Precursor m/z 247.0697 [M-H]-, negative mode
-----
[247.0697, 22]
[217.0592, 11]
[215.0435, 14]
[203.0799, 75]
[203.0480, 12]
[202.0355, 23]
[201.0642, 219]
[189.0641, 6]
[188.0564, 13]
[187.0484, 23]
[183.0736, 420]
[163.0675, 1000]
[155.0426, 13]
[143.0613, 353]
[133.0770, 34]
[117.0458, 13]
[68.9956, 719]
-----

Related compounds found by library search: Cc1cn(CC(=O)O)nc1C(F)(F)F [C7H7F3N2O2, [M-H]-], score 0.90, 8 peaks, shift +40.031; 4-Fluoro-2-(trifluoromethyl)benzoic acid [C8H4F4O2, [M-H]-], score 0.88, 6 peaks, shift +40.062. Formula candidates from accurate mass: C8H8N8O2 (-0.2 ppm), C10H11F3N2O2 (-1.2 ppm), C11H15F2O2P (-3.2 ppm), C13H10F2N2O (+3.5 ppm), C12H15ClF2O (-3.9 ppm); 8 CHNOPSFCl formulas within 5 ppm. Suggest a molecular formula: C10H11F3N2O2. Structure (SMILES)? O=C(O)Cn1nc(C(F)(F)F)c2c1CCCC2. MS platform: Orbitrap ID-X. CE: NCE 30%.
